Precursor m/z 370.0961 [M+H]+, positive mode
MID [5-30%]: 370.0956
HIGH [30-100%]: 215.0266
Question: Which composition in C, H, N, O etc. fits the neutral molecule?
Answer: C19H16ClN3O3
Question: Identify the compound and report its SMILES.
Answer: O=C(c1cc(-c2ccccc2)ccc1Cl)N1CCOC(c2ncon2)C1
Question: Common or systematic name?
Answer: 4-{4-chloro-[1,1'-biphenyl]-3-carbonyl}-2-(1,2,4-oxadiazol-3-yl)morpholine
Question: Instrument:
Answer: Bruker timsTOF Pro 2
Question: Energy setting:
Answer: 20 eV
Question: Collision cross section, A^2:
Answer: 182.8
